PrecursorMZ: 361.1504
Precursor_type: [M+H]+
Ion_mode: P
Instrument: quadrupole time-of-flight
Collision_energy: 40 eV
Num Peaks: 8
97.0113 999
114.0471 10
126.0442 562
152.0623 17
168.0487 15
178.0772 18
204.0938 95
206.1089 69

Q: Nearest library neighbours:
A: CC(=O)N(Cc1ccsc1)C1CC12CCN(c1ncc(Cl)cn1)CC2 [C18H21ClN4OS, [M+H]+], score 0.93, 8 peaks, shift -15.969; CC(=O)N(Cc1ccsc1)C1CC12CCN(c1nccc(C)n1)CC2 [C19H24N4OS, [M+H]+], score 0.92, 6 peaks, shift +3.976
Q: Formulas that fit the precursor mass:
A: C15H28ClF2O3P (-0.4 ppm), C20H25ClN2S (+1.2 ppm), C18H21FN4OS (+3.1 ppm), C19H22FN2O2P (+7.9 ppm); 84 CHNOPSFCl formulas within 10 ppm
Q: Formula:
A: C18H21FN4OS
Q: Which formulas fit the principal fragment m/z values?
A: 206.1089 C11H13FN3+; 204.0938 C11H11FN3+
Q: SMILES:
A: CC(=O)N(Cc1ccsc1)C1CC12CCN(c1ncc(F)cn1)CC2
